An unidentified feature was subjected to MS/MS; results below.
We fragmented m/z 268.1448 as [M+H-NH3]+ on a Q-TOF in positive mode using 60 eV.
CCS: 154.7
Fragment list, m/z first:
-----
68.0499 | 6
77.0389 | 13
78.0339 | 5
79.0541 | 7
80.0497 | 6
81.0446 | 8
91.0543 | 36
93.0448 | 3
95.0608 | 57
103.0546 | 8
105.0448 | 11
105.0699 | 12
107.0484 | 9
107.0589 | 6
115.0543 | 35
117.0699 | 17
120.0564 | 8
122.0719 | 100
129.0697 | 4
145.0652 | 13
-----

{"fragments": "122.0719 C6H8N3+; 117.0699 C9H9+; 115.0543 C9H7+; 95.0608 C5H7N2+; 91.0543 C7H7+", "formula": "C16H20N4O", "groups": "amide; primary amine; benzene ring; pyrazole", "smiles": "NCc1cccc(CCC(=O)N2CCc3[nH]ncc3C2)c1"}
